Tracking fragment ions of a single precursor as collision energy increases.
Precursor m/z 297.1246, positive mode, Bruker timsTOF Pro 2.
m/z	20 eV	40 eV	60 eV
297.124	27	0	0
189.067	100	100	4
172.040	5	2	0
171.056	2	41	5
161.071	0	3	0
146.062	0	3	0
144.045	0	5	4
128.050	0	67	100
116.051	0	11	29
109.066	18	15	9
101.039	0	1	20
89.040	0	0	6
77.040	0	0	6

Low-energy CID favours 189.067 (C10H9N2O2+), whereas high-energy CID favours 128.050 (C9H6N+).
{"adduct": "[M+H]+", "formula": "C17H16N2O3", "smiles": "Cc1ccc(C(C)NC(=O)c2cc(O)nc3ccccc23)o1"}
